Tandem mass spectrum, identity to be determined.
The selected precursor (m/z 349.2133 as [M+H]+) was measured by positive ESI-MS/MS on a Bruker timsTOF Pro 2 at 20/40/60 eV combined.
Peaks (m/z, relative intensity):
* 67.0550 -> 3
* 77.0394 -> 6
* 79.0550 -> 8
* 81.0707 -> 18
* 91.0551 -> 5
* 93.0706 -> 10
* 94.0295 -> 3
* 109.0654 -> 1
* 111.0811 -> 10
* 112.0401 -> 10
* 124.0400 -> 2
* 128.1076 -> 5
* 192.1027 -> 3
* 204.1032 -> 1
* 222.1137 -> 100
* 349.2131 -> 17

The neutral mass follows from [M+H]+ as 349.2133 - 1.0073 = 348.2060 Da.
Within 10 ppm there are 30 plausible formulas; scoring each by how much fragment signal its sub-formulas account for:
C12H28N8O2S +1.2 ppm, 98%
C19H28N2O4 +3.2 ppm, 100%
C17H30F2N2OS +3.8 ppm, 92%
C14H29ClN6O2 +5.7 ppm, 90%
Rather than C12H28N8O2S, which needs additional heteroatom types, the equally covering C19H28N2O4 is selected (+3.2 ppm, RDBE 7).
Peak-by-peak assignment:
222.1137 C12H16NO3+, loss of C7H13NO
128.1076 C7H14NO+, loss of C12H15NO3
112.0401 C5H6NO2+, loss of C14H23NO2
111.0811 C7H11O+, loss of C12H18N2O3
93.0706 C7H9+, loss of C12H20N2O4
91.0551 C7H7+, loss of C12H22N2O4
81.0707 C6H9+, loss of C13H20N2O4
79.0550 C6H7+, loss of C13H22N2O4
77.0394 C6H5+, loss of C13H24N2O4
The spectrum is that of (1R,2S)-N1,N2-bis({6-oxaspiro[2.5]octan-1-yl})cyclopropane-1,2-dicarboxamide, C19H28N2O4, SMILES O=C(NC1CC12CCOCC2)C1CC1C(=O)NC1CC12CCOCC2.
